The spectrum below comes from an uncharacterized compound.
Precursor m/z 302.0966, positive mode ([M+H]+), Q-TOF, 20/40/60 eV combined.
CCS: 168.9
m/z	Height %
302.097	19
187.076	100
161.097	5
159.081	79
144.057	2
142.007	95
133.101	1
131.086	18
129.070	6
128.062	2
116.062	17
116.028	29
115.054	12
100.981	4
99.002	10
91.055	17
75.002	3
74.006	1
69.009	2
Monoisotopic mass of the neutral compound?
301.0885
Ion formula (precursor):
C15H16N3O2S+
Which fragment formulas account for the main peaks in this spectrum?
187.076 C12H11O2+, 159.081 C11H11O+, 142.007 C4H4N3OS+
Peak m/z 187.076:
C12H11O2+
Determine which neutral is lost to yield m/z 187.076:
C3H5N3S
Assigned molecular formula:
C15H15N3O2S
Equivalents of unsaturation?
10
Annotated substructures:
amide, benzene ring, furan
2D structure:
c1oc2cc(C)cc(C)c2c1CC(=O)Nc1nnc(C)s1
